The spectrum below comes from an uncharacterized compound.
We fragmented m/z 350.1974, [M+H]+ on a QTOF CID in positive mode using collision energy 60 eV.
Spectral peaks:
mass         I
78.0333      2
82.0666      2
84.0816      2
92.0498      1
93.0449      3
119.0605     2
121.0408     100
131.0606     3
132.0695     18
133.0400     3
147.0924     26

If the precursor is [M+H]+, then M = 350.1974 - 1.0073 = 349.1901 Da.
formula_candidates=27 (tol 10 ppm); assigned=C20H23N5O; error=-0.4 ppm; rdbe=12
With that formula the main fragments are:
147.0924 C9H11N2+, loss of C11H13N3O
133.0400 C7H5N2O+, loss of C13H19N3
132.0695 C8H8N2+, loss of C12H16N3O
121.0408 C6H5N2O+, loss of C14H19N3
Fragment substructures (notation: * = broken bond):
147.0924 *n1c(CC)nc2ccccc21
132.0695 *Cc1nc2ccccc2n1*
121.0408 *C(=O)Nc1ccncc1
In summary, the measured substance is CCc1nc2ccccc2n1C1CCN(C(=O)Nc2ccncc2)CC1, of composition C20H23N5O.
